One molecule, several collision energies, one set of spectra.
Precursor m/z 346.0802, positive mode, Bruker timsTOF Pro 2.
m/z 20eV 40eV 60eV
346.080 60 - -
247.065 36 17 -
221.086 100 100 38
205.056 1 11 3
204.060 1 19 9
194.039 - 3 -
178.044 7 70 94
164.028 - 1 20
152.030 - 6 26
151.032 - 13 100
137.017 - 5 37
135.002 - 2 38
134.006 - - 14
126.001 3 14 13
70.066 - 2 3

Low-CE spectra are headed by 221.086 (C10H13N4S+); high-CE spectra are headed by 151.032 (C7H7N2S+).
Adduct	[M+H]+
Fragments	247.065 C11H11N4OS+, 221.086 C10H13N4S+, 204.060 C10H10N3S+, 178.044 C8H8N3S+, 164.028 C7H6N3S+, 151.032 C7H7N2S+, 137.017 C6H5N2S+, 135.002 C6H3N2S+
Formula	C15H15N5OS2
Smiles	O=C(Nc1ccsc1)N1CCN(c2ncnc3sccc23)CC1
